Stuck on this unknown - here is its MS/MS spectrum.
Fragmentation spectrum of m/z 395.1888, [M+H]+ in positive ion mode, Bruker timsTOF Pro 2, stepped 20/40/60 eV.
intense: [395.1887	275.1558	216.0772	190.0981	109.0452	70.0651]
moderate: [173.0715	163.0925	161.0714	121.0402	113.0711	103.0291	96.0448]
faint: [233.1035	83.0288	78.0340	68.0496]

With [M+H]+ as the ion type, we get M = 395.1888 - 1.0073 = 394.1815.
Accurate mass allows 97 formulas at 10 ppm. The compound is C22H23FN4O2 (+2.6 ppm, 13 rings plus double bonds).
What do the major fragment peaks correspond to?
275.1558 C16H20FN2O+, loss of C6H4N2O
216.0772 C11H10N3O2+, loss of C11H14FN
173.0715 C10H9N2O+, loss of C12H15FN2O
109.0452 C7H6F+, loss of C15H18N4O2; fluorobenzyl
70.0651 C4H8N+, loss of C18H16FN3O2; pyrrolinium (proline/pyrrolidine immonium)
These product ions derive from c1(C2(CNC(=O)N3CCC(Oc4ccc(C#N)cn4)C3)CCC2)ccccc1F, molecular formula C22H23FN4O2.
